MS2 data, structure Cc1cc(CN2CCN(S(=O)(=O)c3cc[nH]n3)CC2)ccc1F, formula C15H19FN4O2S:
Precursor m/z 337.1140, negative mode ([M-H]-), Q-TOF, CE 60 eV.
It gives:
- +++, above 30% of base peak: 65.015
- ++, 5-30%: 67.031 82.017 129.984
- +, below 5%: 129.989 130.993
